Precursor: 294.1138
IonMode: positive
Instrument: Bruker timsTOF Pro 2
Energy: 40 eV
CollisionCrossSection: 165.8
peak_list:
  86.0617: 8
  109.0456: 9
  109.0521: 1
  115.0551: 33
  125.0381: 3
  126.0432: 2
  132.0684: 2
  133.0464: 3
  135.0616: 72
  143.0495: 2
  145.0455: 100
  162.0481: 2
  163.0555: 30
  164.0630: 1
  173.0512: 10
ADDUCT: [M+H]+
FORMULA: C15H16FNO4
SMILES: O=C(O)C1COCCN1C(=O)C1CC1c1ccc(F)cc1
NAME: 4-[2-(4-fluorophenyl)cyclopropanecarbonyl]morpholine-3-carboxylic acid
